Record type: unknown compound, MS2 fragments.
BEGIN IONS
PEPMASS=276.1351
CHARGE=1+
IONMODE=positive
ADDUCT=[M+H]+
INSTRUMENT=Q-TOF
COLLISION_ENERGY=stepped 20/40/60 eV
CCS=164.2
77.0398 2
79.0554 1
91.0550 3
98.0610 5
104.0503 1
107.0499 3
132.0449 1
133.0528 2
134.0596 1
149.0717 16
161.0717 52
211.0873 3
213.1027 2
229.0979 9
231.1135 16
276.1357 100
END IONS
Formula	C14H17N3O3
Smiles	Cc1ccc2oc(N3CCC(O)(C(N)=O)CC3)nc2c1
Name	4-hydroxy-1-(5-methyl-1,3-benzoxazol-2-yl)piperidine-4-carboxamide
